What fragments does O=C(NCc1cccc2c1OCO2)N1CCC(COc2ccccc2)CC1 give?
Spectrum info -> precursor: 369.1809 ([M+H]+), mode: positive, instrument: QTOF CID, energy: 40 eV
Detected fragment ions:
m=218.118 i=17 (C13H16NO2+)
m=192.139 i=44 (C12H18NO+)
m=175.112 i=4 (C12H15O+)
m=135.044 i=100 (C8H7O2+)
m=133.065 i=10 (C9H9O+)
m=124.076 i=6 (C7H10NO+)
m=121.065 i=4 (C8H9O+)
m=107.050 i=30 (C7H7O+)
m=98.097 i=68 (C6H12N+)
m=81.071 i=8 (C6H9+)
m=79.055 i=9 (C6H7+)
m=77.039 i=11 (C6H5+)
